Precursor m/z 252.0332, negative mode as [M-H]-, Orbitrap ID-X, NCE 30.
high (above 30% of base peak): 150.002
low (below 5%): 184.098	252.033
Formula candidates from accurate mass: C11H11NO4S (-1.6 ppm), C12H4FN5O (+1.9 ppm), C9H5F2N5O2 (-2.6 ppm), C10H9FN3O2P (-4.6 ppm); 11 CHNOPSFCl formulas within 5 ppm
Candidate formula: C11H11NO4S
Compound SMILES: C(=O)(O)C(C)(O)Cn1ccc2sccc2c1=O
